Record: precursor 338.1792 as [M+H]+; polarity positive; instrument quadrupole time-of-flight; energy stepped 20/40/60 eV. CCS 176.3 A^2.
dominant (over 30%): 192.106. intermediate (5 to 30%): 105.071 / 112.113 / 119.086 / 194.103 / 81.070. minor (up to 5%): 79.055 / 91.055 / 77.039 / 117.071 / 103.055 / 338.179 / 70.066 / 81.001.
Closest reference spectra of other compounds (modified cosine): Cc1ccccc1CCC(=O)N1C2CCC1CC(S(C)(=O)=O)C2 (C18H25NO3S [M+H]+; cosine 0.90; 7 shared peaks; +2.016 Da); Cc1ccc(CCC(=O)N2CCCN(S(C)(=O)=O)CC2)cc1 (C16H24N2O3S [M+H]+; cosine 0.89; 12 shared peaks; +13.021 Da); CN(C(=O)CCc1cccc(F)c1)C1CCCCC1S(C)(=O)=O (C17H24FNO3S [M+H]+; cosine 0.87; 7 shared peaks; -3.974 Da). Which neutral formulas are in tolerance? C18H27NO3S (+2.3 ppm), C10H24ClN9O2 (-6.6 ppm), C14H29ClN3O2P (+9.9 ppm); 29 CHNOPSFCl formulas within 10 ppm. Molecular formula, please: C18H27NO3S. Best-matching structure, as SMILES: c1(CCC(=O)N(C)C2CCCCC2S(C)(=O)=O)ccc(C)cc1.
